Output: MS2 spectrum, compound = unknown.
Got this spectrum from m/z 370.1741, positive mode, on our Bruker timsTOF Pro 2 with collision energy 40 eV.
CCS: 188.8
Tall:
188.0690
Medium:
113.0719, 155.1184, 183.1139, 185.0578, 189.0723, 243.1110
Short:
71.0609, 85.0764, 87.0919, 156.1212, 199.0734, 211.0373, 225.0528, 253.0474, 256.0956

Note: [M+H]+ assumed; M = 370.1741 - 1.0073 = 369.1668 Da.
Elemental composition C18H22F3N3O2 (+1.1 ppm, RDBE 8), picked from 66 formulas within 10 ppm.
Fragment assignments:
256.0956 C13H13F3NO+, loss of C5H10N2O
243.1110 C12H14F3N2+, loss of C6H9NO2
188.0690 C9H9F3N+, loss of C9H14N2O2
185.0578 C10H8F3+, loss of C8H15N3O2
183.1139 C9H15N2O2+, loss of C9H8F3N
155.1184 C8H15N2O+, loss of C10H8F3NO
113.0719 C5H9N2O+, loss of C13H14F3NO
Fragments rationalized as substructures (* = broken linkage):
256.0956 *C1CCC(=O)N(C)C1c1ccc(C(F)(F)F)cc1
188.0690 *C(c1ccc(C(F)(F)F)cc1)N(*)C
183.1139 *C(=O)CCC(*)C(=O)N1CCNCC1
155.1184 *CCC(*)C(=O)N1CCNCC1
Final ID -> CN1C(=O)CCC(C(=O)N2CCNCC2)C1c1ccc(C(F)(F)F)cc1 | C18H22F3N3O2
Spatial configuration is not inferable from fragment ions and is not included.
